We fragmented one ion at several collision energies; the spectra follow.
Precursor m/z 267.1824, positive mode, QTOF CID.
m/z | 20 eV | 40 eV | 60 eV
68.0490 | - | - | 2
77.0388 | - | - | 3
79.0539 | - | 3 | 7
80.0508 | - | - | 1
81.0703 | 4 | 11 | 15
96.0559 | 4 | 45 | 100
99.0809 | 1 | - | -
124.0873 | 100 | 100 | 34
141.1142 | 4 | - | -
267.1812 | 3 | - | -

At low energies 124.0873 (C6H10N3+) dominates the spectrum; 96.0559 (C4H6N3+) does so at high energies.
Adduct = [M+H]+
Fragments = 124.0873 C6H10N3+; 96.0559 C4H6N3+; 81.0703 C6H9+
Formula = C13H22N4O2
Smiles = C1(C(C)(O)C(=O)NCc2nn(CC)nc2C)CCC1
